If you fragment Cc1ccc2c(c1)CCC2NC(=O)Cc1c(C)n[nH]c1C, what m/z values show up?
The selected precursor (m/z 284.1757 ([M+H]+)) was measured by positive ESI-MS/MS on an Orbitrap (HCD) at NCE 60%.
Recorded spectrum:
{"data": {"68.0496": [9, "C4H6N+"], "91.0545": [30, "C7H7+"], "109.0764": [100, "C6H9N2+"], "115.0546": [2, "C9H7+"], "116.0625": [10, "C9H8+"], "129.0703": [7, "C10H9+"], "131.0860": [62, "C10H11+"], "137.0716": [3, "C7H9N2O+"], "154.0981": [2, "C7H12N3O+"]}}
